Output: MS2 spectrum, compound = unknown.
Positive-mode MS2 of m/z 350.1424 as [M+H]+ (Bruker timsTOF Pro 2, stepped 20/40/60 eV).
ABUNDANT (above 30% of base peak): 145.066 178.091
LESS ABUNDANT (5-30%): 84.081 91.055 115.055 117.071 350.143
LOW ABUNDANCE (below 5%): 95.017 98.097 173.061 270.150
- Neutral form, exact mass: 349.1348
- Which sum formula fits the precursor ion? C18H24NO4S+
- Which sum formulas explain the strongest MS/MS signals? 178.091 C7H16NO2S+; 145.066 C10H9O+; 117.071 C9H9+; 115.055 C9H7+; 91.055 C7H7+; 84.081 C5H10N+
- Interpret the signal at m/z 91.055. C7H7+
- Loss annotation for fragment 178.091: C11H8O2
- Which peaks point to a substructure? 84.081 = tetrahydropyridinium (piperidine type)
- Formula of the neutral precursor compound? C18H23NO4S
- Ring/double-bond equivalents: 8
- Notes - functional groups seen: amide; benzene ring; piperidine; furan
- Identify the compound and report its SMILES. c1(C)ccc2c(CC(=O)N3CCCCC3CS(C)(=O)=O)coc2c1
